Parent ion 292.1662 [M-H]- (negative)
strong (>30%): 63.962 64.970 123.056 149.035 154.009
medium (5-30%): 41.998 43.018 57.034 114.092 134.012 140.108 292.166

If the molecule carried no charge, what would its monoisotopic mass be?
293.1739
Formula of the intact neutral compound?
C15H23N3O3
Which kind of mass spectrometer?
Orbitrap ID-X
Collision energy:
NCE 45
